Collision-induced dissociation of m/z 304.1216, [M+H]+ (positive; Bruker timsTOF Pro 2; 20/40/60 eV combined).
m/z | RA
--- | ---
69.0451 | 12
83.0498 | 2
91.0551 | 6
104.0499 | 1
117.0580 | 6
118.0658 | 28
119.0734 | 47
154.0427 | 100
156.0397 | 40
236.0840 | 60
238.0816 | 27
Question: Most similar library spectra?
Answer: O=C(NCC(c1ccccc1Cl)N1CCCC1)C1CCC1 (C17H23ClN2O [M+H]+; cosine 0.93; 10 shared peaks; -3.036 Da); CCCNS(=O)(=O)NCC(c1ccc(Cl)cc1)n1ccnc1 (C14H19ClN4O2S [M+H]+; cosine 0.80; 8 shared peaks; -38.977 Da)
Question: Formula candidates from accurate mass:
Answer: C13H21NO5S (+0.9 ppm), C16H18ClN3O (+1.6 ppm), C9H12F3N9 (-8.1 ppm); 39 CHNOPSFCl formulas within 10 ppm
Question: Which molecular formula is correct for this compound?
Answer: C16H18ClN3O
Question: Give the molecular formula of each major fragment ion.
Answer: 236.0840 C13H15ClNO+; 154.0427 C8H9ClN+; 119.0734 C8H9N+; 118.0658 C8H8N+; 117.0580 C8H7N+; 91.0551 C7H7+; 69.0451 C3H5N2+
Question: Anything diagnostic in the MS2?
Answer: 91.0551 = benzyl/tropylium
Question: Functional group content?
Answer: amide; benzene ring; imidazole; aryl chloride
Question: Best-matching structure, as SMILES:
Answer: C=CCCC(=O)NCC(c1ccc(Cl)cc1)n1ccnc1
